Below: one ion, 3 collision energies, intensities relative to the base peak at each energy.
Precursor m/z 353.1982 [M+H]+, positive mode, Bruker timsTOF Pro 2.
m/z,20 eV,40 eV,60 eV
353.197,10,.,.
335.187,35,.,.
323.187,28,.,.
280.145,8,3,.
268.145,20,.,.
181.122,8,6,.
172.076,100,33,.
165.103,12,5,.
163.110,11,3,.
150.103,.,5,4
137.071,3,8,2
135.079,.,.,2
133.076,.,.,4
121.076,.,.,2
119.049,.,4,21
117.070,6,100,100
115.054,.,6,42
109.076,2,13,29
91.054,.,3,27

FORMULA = C20H24N4O2
SMILES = Cc1ccc(-c2cnc(CNC3CCOC3c3cnn(C)c3C)o2)cc1
NAME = (2R,3S)-2-(1,5-dimethyl-1H-pyrazol-4-yl)-N-{[5-(4-methylphenyl)-1,3-oxazol-2-yl]methyl}oxolan-3-amine
